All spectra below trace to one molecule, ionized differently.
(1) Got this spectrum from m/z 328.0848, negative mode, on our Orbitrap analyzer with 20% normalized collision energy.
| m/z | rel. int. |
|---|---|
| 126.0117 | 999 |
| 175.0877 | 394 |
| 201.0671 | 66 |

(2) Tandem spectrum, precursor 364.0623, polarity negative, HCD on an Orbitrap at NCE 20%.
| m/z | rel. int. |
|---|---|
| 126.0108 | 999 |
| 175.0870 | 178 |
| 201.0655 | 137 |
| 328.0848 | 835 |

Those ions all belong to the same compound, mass 329.0921 from 328.0848 as [M-H]-; 329.0929 from 364.0623 as [M+Cl]-.
1. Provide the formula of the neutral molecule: C17H16ClN3O2
2. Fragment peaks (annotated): from the [M-H]- precursor, 201.0671 C11H9N2O2-; 175.0877 C10H11N2O-; 126.0117 C6H5ClN-
3. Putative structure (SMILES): c1cc(Cl)ccc1NC(=O)Nc1ccc(N2CCCC2=O)cc1
